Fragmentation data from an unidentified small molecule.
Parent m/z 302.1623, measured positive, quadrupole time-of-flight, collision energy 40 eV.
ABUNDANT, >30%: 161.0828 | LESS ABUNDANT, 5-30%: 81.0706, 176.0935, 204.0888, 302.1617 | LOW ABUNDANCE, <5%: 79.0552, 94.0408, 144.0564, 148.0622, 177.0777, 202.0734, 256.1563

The [M+H]+ assignment implies a neutral mass of 302.1623 - 1.0073 = 301.1550 Da.
Within 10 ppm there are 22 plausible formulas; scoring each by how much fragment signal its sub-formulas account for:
C13H24N3O3P -1.7 ppm, 99%
C14H24ClN3O2 -2.3 ppm, 99%
C15H19N5O2 +3.8 ppm, 100%
Fragment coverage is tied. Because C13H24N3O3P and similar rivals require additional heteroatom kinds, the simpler C15H19N5O2 is chosen (+3.8 ppm; RDBE 9).
Explaining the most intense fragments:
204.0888 C9H10N5O+, loss of C6H10O
176.0935 C8H10N5+, loss of C7H10O2
161.0828 C8H9N4+, loss of C7H11NO2
94.0408 C4H4N3+, loss of C11H16N2O2
81.0706 C6H9+, loss of C9H11N5O2
Fragment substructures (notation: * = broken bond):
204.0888 *c1nc(-c2cnc(C3CC3)nc2N)no1
94.0408 *c1ncc(*)c(N)n1
Assigned: 2-cyclopropyl-5-[5-(5,5-dimethyloxolan-2-yl)-1,2,4-oxadiazol-3-yl]pyrimidin-4-amine / C15H19N5O2 / CC1(C)CCC(c2nc(-c3cnc(C4CC4)nc3N)no2)O1
